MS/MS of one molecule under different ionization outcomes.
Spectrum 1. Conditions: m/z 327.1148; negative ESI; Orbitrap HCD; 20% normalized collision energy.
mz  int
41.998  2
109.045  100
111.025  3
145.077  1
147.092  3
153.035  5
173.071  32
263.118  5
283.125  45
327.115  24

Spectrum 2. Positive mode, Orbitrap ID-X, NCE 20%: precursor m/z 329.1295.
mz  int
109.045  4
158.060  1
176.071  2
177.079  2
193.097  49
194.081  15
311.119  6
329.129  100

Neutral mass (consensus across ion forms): 328.1221 from 327.1148 as [M-H]-, 328.1222 from 329.1295 as [M+H]+
{"formula": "C18H17FN2O3", "fragments": "from the [M-H]- precursor, 283.125 C17H16FN2O-, 263.118 C17H15N2O-, 173.071 C10H9N2O-, 109.045 C7H6F-", "smiles": "O=C(Cc1ccc(F)cc1)NCc1ccc(C(=O)O)c(C2CC2)n1"}
